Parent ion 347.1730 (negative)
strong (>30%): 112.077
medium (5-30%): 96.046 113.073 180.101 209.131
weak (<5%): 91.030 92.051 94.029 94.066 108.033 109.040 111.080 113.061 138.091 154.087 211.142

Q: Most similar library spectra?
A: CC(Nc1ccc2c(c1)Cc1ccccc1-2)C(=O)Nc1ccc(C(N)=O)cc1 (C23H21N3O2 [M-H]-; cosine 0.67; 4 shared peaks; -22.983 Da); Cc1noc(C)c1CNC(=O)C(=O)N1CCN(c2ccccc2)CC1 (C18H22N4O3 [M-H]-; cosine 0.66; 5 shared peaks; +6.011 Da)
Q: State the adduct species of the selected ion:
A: [M-H]-
Q: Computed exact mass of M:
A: 348.1798
Q: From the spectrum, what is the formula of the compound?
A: C17H24N4O4
Q: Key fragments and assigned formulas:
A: 209.131 C11H17N2O2-, 180.101 C10H14NO2-, 138.091 C8H12NO-, 113.073 C5H9N2O-, 112.077 C6H10NO-, 111.080 C7H11O-, 96.046 C5H6NO-, 91.030 C5H3N2-
Q: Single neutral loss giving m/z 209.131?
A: C6H6N2O2
Q: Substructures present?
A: amide; alcohol; piperidine
Q: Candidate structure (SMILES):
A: NC(=O)c1cc(C(=O)N2CCC(NC(=O)C3CCCC3)C(O)C2)c[nH]1
Q: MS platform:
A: Bruker timsTOF Pro 2
Q: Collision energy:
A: 60 eV
Q: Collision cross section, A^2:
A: 192.7
